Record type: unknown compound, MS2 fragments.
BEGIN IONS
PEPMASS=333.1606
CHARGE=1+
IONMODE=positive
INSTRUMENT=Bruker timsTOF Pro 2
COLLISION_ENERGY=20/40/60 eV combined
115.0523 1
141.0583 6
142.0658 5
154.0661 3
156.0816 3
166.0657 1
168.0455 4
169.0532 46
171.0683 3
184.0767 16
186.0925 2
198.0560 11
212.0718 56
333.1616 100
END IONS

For [M+H]+ the neutral molecule weighs 333.1606 - 1.0073 = 332.1533.
Q: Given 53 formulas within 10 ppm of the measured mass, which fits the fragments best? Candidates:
C18H21FN2O3 -0.9 ppm, 97%
C13H22ClFN6O +1.7 ppm, 76%
C21H20N2O2 +2.5 ppm, 97%
C11H18F2N8O2 +3.7 ppm, 86%
C18H24N2O2S -7.6 ppm, 97%
Result: C21H20N2O2 (+2.5 ppm, RDBE 13). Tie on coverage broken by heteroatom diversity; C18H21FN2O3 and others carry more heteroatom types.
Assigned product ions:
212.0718 C13H10NO2+, loss of C8H11N
198.0560 C12H8NO2+, loss of C9H13N
184.0767 C12H10NO+, loss of C9H11NO
169.0532 C11H7NO+, loss of C10H14NO
168.0455 C11H6NO+, loss of C10H15NO
142.0658 C10H8N+, loss of C11H13NO2
141.0583 C10H7N+, loss of C11H14NO2
Identified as N-(3,5-dimethylphenyl)-4-methoxy-3-(pyridin-2-yl)benzamide (C21H20N2O2); SMILES: COc1ccc(C(=O)Nc2cc(C)cc(C)c2)cc1-c1ccccn1
